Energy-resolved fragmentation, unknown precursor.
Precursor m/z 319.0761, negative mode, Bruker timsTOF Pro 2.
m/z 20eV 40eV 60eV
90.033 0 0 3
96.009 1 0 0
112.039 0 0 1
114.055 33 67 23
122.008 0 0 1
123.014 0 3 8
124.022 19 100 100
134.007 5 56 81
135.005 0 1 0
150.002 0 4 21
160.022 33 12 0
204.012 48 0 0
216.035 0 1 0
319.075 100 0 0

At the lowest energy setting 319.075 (C15H15N2O4S-) is the base peak; at the highest, 124.022 (C6H6NS-) is.
{"adduct": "[M-H]-", "fragments": "204.012 C10H6NO2S-; 160.022 C9H6NS-; 150.002 C7H4NOS-; 134.007 C7H4NS-; 124.022 C6H6NS-; 114.055 C5H8NO2-", "formula": "C15H16N2O4S", "smiles": "O=C(O)C1CCN(C(=O)CC2Sc3ccccc3NC2=O)C1"}
